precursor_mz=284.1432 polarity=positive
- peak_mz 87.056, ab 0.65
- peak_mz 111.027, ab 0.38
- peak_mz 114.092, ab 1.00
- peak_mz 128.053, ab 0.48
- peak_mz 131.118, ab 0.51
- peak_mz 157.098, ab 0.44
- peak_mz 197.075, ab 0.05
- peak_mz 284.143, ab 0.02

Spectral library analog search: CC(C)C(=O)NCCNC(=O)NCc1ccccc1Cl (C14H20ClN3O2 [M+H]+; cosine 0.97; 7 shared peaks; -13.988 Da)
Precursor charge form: [M+H]+
Elemental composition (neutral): C13H21N3O2S
What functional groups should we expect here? amide; urea; thiophene
In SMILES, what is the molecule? N(CCc1cccs1)C(=O)NCCNC(=O)C(C)C
MS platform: Bruker timsTOF Pro 2
Which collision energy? 20 eV
CCS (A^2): 165.6
